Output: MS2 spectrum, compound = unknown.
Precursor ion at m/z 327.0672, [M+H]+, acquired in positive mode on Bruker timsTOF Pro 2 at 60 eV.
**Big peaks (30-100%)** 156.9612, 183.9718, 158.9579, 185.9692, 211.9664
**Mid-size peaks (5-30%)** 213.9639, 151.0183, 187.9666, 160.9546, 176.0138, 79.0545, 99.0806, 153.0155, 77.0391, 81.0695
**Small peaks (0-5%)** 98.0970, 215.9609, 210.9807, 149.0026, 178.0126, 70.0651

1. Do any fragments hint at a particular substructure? 77.0391 = phenyl
2. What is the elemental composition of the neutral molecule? C15H16Cl2N2O2
3. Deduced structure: C1COCC(C)(NC(=O)c2[nH]c3ccc(Cl)cc3c2Cl)C1
4. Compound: 3,5-dichloro-N-(3-methyloxan-3-yl)-1H-indole-2-carboxamide
